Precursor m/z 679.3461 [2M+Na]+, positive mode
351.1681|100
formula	C19H24N2O3
instrument	Bruker timsTOF Pro 2
collision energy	40 eV
ccs	256.7
